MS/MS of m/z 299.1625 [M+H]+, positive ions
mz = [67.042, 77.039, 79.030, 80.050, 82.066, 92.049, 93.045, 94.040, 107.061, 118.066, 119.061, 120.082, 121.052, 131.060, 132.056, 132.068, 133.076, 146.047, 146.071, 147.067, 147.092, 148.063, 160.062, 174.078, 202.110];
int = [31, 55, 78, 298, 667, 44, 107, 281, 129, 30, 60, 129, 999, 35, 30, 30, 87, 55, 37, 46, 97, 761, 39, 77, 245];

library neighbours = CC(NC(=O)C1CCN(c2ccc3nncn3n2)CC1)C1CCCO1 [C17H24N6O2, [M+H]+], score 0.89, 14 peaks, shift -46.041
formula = C15H18N6O
fragments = 202.110 C10H12N5+, 148.063 C6H6N5+, 121.052 C5H5N4+, 82.066 C5H8N+, 80.050 C5H6N+
smiles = CC#CCNC(=O)C1CCN(c2ccc3nncn3n2)CC1
instrument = Bruker timsTOF Pro 2
collision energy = 60 eV
